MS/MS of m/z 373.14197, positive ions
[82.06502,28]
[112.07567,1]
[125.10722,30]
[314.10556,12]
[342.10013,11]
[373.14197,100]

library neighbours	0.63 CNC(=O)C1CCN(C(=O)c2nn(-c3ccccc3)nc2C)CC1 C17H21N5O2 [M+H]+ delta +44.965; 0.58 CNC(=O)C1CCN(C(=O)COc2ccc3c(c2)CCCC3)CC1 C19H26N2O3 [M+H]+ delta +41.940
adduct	[M+H]+
candidate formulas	C16H25Cl2F3N2 (0.0 ppm), C14H26F2N2O3S2 (-1.6 ppm), C19H21ClN4O2 (-1.6 ppm), C15H27F2O4PS (+3.0 ppm); 54 CHNOPSFCl formulas within 5 ppm
formula	C19H21ClN4O2
neutral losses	CH5N (methylamine) to 342.10013
smiles	C1CC(C(=O)NC)CCN1C(=O)c1cc(C)nc(-c2ccc(Cl)cc2)n1
instrument	Orbitrap ID-X
collision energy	20% (normalized)
